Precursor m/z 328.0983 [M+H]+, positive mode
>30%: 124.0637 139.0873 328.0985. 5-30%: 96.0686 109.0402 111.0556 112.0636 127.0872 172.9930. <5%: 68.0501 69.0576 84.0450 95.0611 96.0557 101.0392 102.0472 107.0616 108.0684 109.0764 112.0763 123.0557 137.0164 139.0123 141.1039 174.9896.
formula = C15H19Cl2N3O
fragments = 172.9930 C8H7Cl2+; 139.0873 C7H11N2O+; 127.0872 C6H11N2O+; 123.0557 C6H7N2O+; 112.0636 C5H8N2O+; 111.0556 C5H7N2O+; 109.0402 C5H5N2O+; 96.0686 C5H8N2+
groups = methoxy, secondary amine, benzene ring, pyrazole, aryl chloride
smiles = COc1c(CNC(C)c2ccc(Cl)c(Cl)c2)c(C)nn1C
instrument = Bruker timsTOF Pro 2
collision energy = 20/40/60 eV combined
ccs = 164.3
